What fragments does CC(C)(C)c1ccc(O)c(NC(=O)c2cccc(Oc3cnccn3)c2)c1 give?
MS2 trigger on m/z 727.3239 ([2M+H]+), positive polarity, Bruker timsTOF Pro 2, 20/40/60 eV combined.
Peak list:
**30-100%** 199.0514 [C11H7N2O2+] 364.1674 [C21H22N3O3+]
**5-30%** 308.1040 [C17H14N3O3+] 339.0782
